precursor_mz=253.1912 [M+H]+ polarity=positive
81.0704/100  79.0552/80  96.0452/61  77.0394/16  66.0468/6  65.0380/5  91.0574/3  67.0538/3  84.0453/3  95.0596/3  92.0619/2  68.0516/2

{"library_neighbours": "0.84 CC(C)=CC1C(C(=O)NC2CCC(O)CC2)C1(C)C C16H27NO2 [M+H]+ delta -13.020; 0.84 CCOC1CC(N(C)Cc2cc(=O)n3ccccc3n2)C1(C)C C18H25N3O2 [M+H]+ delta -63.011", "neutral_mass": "252.1838", "formula": "C14H24N2O2", "groups": "alcohol, secondary amine", "smiles": "Cc1cc(CNC(C)(CO)C2CCCCC2)on1", "instrument": "Bruker timsTOF Pro 2", "collision_energy": "60 eV", "ccs": "164.5"}
